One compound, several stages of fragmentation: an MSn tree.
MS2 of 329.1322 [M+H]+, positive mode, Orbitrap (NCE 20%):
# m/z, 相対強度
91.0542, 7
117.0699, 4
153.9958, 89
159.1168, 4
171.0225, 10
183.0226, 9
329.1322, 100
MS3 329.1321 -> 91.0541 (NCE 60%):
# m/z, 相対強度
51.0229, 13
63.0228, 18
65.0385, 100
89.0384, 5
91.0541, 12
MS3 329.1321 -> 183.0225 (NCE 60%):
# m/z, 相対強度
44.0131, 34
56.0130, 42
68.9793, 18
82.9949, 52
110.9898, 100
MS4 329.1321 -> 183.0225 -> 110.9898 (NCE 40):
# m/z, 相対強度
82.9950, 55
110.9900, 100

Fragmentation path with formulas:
C18H21N2O2S+ -(C11H14N2O2S)-> C7H7+
C18H21N2O2S+ -(C11H14)-> C7H7N2O2S+ -(C2H4N2O)-> C5H3OS+
1. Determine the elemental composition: C18H20N2O2S
2. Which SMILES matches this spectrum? NC(=O)c1csc(C(=O)N2CCCC2CCc2ccccc2)c1
